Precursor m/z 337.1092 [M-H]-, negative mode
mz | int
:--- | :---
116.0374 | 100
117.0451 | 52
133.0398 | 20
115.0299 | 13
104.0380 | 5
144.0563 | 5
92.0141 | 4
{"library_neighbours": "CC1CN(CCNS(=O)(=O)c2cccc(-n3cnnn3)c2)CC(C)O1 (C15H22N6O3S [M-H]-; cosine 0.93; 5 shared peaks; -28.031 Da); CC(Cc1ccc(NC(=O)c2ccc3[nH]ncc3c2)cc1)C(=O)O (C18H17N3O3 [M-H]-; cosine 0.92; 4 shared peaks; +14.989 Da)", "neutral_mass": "338.1161", "candidate_formulas": "C13H18N6O3S (+1.1 ppm), C8H21F3N6OS2 (-1.7 ppm), C11H20FN4O5P (+2.8 ppm); 74 CHNOPSFCl formulas within 10 ppm", "formula": "C13H18N6O3S", "smiles": "CCN(CC)C(=O)CNS(=O)(=O)c1cccc(-n2cnnn2)c1", "instrument": "Bruker timsTOF Pro 2", "collision_energy": "60 eV", "ccs": "245.8"}
